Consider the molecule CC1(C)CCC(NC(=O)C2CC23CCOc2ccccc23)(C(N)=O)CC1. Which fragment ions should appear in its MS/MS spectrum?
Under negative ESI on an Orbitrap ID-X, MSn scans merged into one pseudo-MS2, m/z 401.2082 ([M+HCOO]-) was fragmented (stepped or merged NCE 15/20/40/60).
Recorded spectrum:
m/z: 355.2025 intensity: 1.00 id: C21H27N2O3-; m/z: 337.1922 intensity: 0.09 id: C21H25N2O2-; m/z: 193.1343 intensity: 0.06 id: C11H17N2O-; m/z: 169.1345 intensity: 0.17 id: C9H17N2O-; m/z: 159.0813 intensity: 0.37 id: C11H11O-; m/z: 157.0657 intensity: 0.05 id: C11H9O-; m/z: 44.9977 intensity: 0.23; m/z: 41.9983 intensity: 0.07 id: CNO-.
